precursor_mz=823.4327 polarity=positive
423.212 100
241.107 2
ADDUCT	[2M+Na]+
FORMULA	C20H28N6O3
INSTRUMENT	Bruker timsTOF Pro 2
COLLISION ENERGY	40 eV
CCS	272.9
